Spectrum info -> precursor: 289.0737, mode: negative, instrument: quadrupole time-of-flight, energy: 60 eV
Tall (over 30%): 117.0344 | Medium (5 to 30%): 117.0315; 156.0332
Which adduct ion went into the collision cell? [M-H]-. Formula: C16H10N4O2. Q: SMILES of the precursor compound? O=c1[nH]c2ccccc2c2nnc(-c3ccccc3)c(=O)n12.
